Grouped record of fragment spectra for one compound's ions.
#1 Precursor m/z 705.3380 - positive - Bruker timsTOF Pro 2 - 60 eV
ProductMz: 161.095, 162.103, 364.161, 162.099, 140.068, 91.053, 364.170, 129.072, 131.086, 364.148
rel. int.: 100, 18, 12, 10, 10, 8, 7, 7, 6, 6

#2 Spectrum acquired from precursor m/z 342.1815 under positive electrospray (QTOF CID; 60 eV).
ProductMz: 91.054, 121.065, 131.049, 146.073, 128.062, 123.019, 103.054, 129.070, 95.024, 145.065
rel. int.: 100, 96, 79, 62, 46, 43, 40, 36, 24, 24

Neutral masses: 341.1744 from 705.3380 as [2M+Na]+; 341.1742 from 342.1815 as [M+H]+.
formula	C19H23N3O3
fragments	from the [2M+Na]+ precursor, 162.103 C9H12N3+; 161.095 C11H13O+; 131.086 C10H11+; 129.072 C10H9+; 91.053 C7H7+
name	N-[cyclopropyl(4-methoxyphenyl)methyl]-6-oxo-1-propyl-1,6-dihydropyridazine-3-carboxamide
smiles	COc1ccc(C(NC(=O)c2ccc(=O)n(CCC)n2)C2CC2)cc1
